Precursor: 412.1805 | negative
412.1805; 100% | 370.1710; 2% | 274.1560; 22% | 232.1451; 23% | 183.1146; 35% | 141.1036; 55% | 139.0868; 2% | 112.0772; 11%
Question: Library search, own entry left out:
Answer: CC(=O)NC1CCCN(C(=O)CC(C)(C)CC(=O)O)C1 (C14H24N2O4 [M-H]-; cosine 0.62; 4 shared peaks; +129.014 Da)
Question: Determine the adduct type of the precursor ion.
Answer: [M-H]-
Question: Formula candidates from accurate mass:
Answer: C23H28ClN3O2 (+1.9 ppm), C13H26ClF2N9O2 (+2.8 ppm), C15H29ClFN5O5 (+8.8 ppm); 92 CHNOPSFCl formulas within 10 ppm
Question: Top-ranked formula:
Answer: C23H28ClN3O2
Question: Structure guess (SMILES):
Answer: c1ccccc1N(CC(=O)NC1CCN(C(C)=O)CC1)C(C)c1ccc(Cl)cc1
Question: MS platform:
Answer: Bruker timsTOF Pro 2
Question: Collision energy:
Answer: stepped 20/40/60 eV
Question: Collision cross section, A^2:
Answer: 206.5
